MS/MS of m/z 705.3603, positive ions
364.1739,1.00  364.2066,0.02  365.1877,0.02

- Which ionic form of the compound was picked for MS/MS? [2M+Na]+
- State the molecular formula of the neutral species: C18H23N5O2
- What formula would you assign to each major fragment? 364.1739 C18H23N5NaO2+
- Instrument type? Bruker timsTOF Pro 2
- Collision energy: 20 eV
- Collision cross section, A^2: 264.4
